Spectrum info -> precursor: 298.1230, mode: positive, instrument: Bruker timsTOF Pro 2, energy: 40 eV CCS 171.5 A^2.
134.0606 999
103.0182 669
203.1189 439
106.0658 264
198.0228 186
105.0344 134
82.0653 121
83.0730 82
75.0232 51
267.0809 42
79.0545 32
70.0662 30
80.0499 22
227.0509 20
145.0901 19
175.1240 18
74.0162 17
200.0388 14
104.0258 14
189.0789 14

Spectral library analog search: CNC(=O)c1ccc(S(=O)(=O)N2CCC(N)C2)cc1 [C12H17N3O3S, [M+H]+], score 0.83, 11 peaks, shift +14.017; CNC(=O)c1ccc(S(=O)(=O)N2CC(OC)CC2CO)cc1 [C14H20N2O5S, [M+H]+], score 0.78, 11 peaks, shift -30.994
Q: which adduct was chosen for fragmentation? [M+H]+
Q: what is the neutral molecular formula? C13H19N3O3S
Main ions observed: 198.0228 C8H8NO3S+; 134.0606 C8H8NO+; 106.0658 C7H8N+; 105.0344 C7H5O+; 103.0182 C7H3O+
Name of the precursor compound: 4-{[3-(aminomethyl)pyrrolidin-1-yl]sulfonyl}-N-methylbenzamide
Top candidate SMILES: CNC(=O)c1ccc(S(=O)(=O)N2CCC(CN)C2)cc1
